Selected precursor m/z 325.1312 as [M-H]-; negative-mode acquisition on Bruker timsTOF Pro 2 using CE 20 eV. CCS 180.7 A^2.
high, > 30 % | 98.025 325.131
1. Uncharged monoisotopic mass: 326.1379
2. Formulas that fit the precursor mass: C17H18N4O3 (+1.8 ppm), C15H20F2N4S (+2.5 ppm), C14H22N4O3S (-8.5 ppm); 44 CHNOPSFCl formulas within 10 ppm
3. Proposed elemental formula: C17H18N4O3
4. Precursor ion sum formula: C17H17N4O3-
5. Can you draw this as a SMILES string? C1CC(=O)N(CCC(=O)Nc2cccc(-n3nccc3C)c2)C1=O
6. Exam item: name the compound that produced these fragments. 3-(2,5-dioxopyrrolidin-1-yl)-N-[3-(5-methyl-1H-pyrazol-1-yl)phenyl]propanamide
